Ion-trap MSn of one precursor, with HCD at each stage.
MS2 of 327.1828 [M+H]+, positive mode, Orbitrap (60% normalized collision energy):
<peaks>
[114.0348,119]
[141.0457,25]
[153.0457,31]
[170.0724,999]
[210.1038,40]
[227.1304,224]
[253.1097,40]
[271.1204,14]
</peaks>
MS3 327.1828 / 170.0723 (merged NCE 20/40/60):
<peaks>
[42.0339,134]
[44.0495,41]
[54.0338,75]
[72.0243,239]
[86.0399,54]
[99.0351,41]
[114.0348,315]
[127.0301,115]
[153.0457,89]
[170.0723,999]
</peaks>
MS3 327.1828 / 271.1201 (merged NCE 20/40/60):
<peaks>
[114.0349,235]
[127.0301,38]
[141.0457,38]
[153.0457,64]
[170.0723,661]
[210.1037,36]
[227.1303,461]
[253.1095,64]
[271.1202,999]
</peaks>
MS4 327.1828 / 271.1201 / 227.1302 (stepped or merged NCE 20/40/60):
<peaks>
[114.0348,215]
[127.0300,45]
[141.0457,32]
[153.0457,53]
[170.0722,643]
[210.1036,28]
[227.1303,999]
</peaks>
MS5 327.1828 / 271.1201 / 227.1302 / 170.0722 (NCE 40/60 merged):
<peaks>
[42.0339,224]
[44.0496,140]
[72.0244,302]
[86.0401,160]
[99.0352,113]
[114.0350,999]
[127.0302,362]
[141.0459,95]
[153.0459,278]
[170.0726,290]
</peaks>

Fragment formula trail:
C15H24FN4O3+, minus C8H15NO2 gives C7H9FN3O+
C15H24FN4O3+, minus C4H8 gives C11H16FN4O3+, minus CO2 gives C10H16FN4O+, minus C3H7N gives C7H9FN3O+
Molecular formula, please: C15H23FN4O3. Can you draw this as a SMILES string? Cc1nc(N(C)CC2CN(C(=O)OC(C)(C)C)C2)[nH]c(=O)c1F.
